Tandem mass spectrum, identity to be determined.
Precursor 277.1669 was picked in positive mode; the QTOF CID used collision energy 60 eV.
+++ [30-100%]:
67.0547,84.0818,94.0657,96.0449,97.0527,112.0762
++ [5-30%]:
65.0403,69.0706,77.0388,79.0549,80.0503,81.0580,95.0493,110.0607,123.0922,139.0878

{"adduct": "[M+H]+", "formula": "C14H20N4O2", "smiles": "CC(C)c1cc(=O)n(Cc2nc(C(C)(C)C)no2)cn1"}
